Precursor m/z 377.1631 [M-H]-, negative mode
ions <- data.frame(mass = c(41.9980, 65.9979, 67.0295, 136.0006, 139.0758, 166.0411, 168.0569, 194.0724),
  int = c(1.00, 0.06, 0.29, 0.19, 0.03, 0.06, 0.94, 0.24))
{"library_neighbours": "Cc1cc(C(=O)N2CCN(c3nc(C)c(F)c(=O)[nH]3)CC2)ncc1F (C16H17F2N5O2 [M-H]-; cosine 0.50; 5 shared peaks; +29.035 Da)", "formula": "C18H23FN4O4", "fragments": "139.0758 C8H11O2-; 41.9980 CNO-", "smiles": "c1(C(=O)N2CCN(c3nc(C)c(F)c(=O)[nH]3)CC2)ccc(COC(C)C)o1", "instrument": "Orbitrap ID-X", "collision_energy": "NCE 60%"}
